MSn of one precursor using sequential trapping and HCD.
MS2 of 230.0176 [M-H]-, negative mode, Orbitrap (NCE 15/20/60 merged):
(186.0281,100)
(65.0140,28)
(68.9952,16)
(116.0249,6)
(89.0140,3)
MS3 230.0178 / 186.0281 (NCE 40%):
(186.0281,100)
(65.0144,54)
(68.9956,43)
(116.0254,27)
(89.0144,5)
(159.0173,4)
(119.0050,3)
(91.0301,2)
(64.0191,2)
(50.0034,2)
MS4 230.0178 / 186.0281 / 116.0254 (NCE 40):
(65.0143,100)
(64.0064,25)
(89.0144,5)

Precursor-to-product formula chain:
C8H3F3N3O2-, minus CO2 gives C7H3F3N3-, minus CHF3 gives C6H2N3-
Formula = C8H4F3N3O2
Smiles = O=C(O)c1cc2nccc(C(F)(F)F)n2n1
